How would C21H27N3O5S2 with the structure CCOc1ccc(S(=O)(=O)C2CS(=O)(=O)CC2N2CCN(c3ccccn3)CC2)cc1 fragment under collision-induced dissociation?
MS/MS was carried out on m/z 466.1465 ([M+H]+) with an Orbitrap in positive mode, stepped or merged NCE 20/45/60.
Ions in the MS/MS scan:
94.0410 7 / 94.0649 2 / 95.0602 10 / 96.0441 6 / 96.0806 2 / 119.0602 3 / 121.0759 100 / 122.0724 8 / 147.0916 37 / 149.0709 2 / 164.1185 5 / 185.0269 5 / 190.1342 8 / 213.0584 7 / 466.1475 18.
